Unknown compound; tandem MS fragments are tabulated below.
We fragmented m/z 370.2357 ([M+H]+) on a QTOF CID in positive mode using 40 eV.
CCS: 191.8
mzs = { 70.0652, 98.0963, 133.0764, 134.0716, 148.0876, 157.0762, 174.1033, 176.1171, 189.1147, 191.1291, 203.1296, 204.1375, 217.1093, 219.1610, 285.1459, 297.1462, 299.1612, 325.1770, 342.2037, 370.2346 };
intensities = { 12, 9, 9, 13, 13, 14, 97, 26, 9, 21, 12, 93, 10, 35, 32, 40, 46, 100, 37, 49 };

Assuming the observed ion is [M+H]+, M is 370.2357 - 1.0073 = 369.2284 Da.
Got 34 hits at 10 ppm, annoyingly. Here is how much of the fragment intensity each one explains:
C19H27N7O +1.9 ppm, 96%
C17H32N5O2P -2.5 ppm, 85%
C18H31N3O5 +5.6 ppm, 81%
On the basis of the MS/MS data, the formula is C19H27N7O (+1.9 ppm; 10 rings and double bonds).
Interpretation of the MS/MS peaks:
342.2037 C17H24N7O+, loss of ethylene (C2H4)
325.1770 C17H21N6O+, loss of dimethylamine or ethylamine (C2H7N)
299.1612 C15H19N6O+, loss of C4H9N
297.1462 C15H17N6O+, loss of C4H11N
174.1033 C10H12N3+, loss of C9H16N4O
Observed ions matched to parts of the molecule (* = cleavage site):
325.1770 *C1CCN(c2nc(C(=O)N3CCn4nccc4C3)nc(C)c2C)C1
174.1033 *c1nc(C)c(C)c(N2CCC(*)C2)n1
Formula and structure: C19H27N7O; Cc1nc(C(=O)N2CCn3nccc3C2)nc(N2CCC(N(C)C)C2)c1C
